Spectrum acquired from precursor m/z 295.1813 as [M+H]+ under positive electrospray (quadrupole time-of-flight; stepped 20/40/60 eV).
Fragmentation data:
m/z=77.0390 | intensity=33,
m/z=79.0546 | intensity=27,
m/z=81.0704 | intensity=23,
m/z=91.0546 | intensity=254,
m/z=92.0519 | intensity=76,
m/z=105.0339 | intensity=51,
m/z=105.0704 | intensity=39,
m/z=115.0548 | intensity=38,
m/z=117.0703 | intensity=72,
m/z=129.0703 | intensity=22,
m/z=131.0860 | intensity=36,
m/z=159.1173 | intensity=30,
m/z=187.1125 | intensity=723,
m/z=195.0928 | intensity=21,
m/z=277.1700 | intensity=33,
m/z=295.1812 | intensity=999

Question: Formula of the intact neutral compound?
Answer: C19H22N2O
Question: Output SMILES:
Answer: O=C(NCc1cccnc1)c1ccc(C2CCCCC2)cc1
